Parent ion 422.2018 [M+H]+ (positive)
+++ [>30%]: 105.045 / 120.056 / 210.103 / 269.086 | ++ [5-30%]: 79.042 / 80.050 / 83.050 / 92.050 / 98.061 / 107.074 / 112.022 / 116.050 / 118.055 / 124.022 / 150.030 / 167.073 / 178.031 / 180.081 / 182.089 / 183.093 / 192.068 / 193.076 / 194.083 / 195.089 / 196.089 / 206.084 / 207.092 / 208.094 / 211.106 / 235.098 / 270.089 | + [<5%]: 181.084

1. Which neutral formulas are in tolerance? C23H27N5OS (+2.1 ppm), C14H31Cl2F2N7O (+2.4 ppm), C14H27N7O8 (+5.7 ppm); 116 CHNOPSFCl formulas within 10 ppm
2. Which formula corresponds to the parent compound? C23H27N5OS
3. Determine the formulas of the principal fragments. 269.086 C14H13N4S+; 235.098 C14H11N4+; 124.022 C6H6NS+; 98.061 C5H8NO+; 80.050 C5H6N+
4. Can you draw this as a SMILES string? Cc1ccccc1-n1c(SC(C(=O)N2CCCC2)C(C)C)nnc1-c1ccncc1
5. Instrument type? Bruker timsTOF Pro 2
6. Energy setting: 60 eV
7. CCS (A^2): 208.5
